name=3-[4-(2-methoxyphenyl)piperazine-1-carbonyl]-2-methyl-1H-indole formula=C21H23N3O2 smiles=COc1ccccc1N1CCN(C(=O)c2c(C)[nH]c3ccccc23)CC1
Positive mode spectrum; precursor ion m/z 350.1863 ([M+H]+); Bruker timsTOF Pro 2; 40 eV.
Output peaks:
158.0605   100 (C10H8NO+)
193.1346   28 (C11H17N2O+)
150.0918   9 (C9H12NO+)
130.0660   6 (C9H8N+)
